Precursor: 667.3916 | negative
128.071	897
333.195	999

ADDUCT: [2M-H]-
FORMULA: C17H26N4O3
FRAGMENTS: 333.195 C17H25N4O3-; 128.071 C6H10NO2-
RDBE: 7
GROUPS: carboxylic acid; urea; pyrrolidine; pyrazole
SMILES: Cn1cc(NC(=O)N2CCC(C)(C(=O)O)C2)c(C2CCCCC2)n1
INSTRUMENT: Bruker timsTOF Pro 2
COLLISION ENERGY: 20/40/60 eV combined
CCS: 258.6
